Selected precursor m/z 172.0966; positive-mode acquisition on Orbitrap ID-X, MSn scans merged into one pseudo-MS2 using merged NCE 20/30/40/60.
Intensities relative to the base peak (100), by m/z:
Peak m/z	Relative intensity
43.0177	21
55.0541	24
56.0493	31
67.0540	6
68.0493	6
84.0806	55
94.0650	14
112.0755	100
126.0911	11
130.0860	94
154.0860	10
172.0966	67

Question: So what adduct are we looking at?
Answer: [M+H]+
Question: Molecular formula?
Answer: C8H13NO3
Question: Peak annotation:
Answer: 130.0860 C6H12NO2+, 112.0755 C6H10NO+, 84.0806 C5H10N+, 56.0493 C3H6N+, 55.0541 C4H7+
Question: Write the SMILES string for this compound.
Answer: C1CN(C(C)=O)CCC1C(=O)O
